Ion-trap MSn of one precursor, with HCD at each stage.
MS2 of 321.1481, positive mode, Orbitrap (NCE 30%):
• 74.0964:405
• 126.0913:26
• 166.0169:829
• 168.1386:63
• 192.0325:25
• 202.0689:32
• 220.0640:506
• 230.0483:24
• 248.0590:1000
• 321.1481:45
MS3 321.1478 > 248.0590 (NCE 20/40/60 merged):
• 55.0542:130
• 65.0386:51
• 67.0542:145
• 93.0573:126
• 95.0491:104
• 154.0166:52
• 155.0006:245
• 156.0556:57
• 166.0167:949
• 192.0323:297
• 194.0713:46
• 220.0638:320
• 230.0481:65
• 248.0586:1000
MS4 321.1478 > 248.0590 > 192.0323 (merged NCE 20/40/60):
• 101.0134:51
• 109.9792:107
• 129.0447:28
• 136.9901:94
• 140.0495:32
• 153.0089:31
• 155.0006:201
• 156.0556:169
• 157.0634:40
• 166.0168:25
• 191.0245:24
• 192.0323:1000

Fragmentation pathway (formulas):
C16H22ClN4O+ -(C4H11N)-> C12H11ClN3O+ -(C3H4O)-> C9H7ClN3+
ADDUCT: [M+H]+
FORMULA: C16H21ClN4O
SMILES: CC(C)N(C)C(=O)C1CCN(c2ncc(C#N)cc2Cl)CC1
